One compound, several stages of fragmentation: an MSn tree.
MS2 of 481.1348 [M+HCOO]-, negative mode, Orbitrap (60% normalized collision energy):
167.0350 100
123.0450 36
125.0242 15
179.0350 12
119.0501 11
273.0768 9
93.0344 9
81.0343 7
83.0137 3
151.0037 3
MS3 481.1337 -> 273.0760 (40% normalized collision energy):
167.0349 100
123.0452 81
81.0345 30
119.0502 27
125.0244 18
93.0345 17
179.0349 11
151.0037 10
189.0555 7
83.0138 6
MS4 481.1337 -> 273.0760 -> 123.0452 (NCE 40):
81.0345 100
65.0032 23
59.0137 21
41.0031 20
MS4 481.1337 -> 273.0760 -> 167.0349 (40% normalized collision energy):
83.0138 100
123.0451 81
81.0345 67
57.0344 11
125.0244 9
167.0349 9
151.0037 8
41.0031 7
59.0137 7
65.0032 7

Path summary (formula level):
C22H25O12- -(C7H12O7)-> C15H13O5- -(C8H6O3)-> C7H7O2-
C22H25O12- -(C7H12O7)-> C15H13O5- -(C7H6O)-> C8H7O4-
Formula: C21H24O10
Np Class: Shikimates and Phenylpropanoids > Flavonoids
Smiles: O=C(CCc1ccc(O)cc1)c1c(O)cc(O)cc1OC1OC(CO)C(O)C(O)C1O
Name: Phlorizin
Reported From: Malus pumila, Malus domestica, Punica granatum, among others
